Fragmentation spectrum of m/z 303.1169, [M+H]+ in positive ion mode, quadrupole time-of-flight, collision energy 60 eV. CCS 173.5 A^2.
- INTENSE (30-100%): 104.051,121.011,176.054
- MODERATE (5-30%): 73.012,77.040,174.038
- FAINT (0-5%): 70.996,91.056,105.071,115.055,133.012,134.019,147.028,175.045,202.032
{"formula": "C16H18N2O2S", "smiles": "Cc1nc(-c2ccccc2)sc1C(=O)NCC1CCOC1"}
